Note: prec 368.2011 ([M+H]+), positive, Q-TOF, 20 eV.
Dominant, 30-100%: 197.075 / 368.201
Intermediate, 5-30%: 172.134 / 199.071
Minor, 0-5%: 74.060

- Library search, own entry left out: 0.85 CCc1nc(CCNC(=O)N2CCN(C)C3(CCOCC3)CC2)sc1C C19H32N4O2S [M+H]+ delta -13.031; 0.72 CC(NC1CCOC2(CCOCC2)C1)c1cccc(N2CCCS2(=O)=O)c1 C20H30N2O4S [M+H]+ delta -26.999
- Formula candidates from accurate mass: C18H27ClFN5 (-0.2 ppm), C26H25NO (+0.6 ppm), C18H29N3O3S (+2.3 ppm), C11H26FN9O2S (+6.5 ppm); 44 CHNOPSFCl formulas within 10 ppm
- Which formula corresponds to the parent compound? C18H29N3O3S
- Main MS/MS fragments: 197.075 C9H13N2OS+; 172.134 C9H18NO2+
- Precursor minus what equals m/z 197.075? C9H17NO2
- Structural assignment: CC(C)c1nc(CCNC(=O)N2CCOC3(CCOCC3)CC2)cs1
- So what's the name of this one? N-{2-[2-(propan-2-yl)-1,3-thiazol-4-yl]ethyl}-3,7-dioxa-10-azaspiro[5.6]dodecane-10-carboxamide
